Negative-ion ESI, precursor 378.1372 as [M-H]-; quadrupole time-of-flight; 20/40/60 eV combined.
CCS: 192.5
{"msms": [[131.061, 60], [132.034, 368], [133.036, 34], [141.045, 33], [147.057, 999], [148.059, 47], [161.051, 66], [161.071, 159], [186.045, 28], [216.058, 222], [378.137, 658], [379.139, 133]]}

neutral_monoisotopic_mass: 379.1445
Looking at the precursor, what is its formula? C20H17FN5O2-
Which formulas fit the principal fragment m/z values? 216.058 C11H7FN3O-, 161.071 C9H9N2O-, 161.051 C9H6FN2-, 147.057 C8H7N2O-, 131.061 C8H7N2-
What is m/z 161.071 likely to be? C9H9N2O-
Name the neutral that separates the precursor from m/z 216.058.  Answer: C9H10N2O
So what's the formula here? C20H18FN5O2
RDB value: 14
Groups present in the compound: amide, benzene ring, imidazole, aryl fluoride
In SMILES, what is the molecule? Cn1c(=O)n(CC(=O)NCc2ccc(-n3ccnc3)c(F)c2)c2ccccc21
